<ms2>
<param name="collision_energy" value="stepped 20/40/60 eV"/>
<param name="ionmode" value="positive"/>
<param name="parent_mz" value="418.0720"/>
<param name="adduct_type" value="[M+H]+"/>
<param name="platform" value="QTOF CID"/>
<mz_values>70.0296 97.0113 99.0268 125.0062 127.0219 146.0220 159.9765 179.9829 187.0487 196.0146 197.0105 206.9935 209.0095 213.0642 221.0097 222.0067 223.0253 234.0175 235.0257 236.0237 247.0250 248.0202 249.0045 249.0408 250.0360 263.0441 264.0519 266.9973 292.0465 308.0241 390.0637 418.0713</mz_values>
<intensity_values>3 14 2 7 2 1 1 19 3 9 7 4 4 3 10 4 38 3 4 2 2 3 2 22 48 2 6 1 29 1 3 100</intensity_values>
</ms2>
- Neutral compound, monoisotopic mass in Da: 417.0638
- Major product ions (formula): 250.0360 C9H8ClF3N3+; 249.0408 C10H9ClF3N2+; 209.0095 C7H5ClF3N2+; 206.9935 C7H3ClF3N2+; 179.9829 C6H2ClF3N+
- What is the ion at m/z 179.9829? C6H2ClF3N+
- Determine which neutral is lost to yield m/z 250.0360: C7H8N2OS
- Elemental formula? C16H15ClF3N5OS
- Moieties: amide, aniline nitrogen, pyridine, piperazine, trifluoromethyl, aryl chloride
- Identify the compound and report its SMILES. O=C(c1snnc1C1CC1)N1CCN(c2ncc(C(F)(F)F)cc2Cl)CC1
